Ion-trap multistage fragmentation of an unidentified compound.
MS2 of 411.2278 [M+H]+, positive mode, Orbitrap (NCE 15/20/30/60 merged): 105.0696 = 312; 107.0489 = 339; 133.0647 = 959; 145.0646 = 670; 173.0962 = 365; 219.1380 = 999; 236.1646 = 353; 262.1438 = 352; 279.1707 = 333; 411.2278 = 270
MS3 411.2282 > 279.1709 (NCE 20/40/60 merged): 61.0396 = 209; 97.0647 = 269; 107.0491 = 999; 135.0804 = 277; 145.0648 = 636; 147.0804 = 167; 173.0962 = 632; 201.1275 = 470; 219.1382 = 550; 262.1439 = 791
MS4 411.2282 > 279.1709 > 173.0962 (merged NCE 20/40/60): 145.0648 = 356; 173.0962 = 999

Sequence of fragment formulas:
C24H31N2O4+ -(C9H8O)-> C15H23N2O3+ -(C3H10N2O2)-> C12H13O+
Question: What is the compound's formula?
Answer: C24H30N2O4
Question: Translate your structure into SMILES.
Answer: CCOc1ccc(C2(CNC(=O)NC3CCc4c(O)cccc43)CCOCC2)cc1
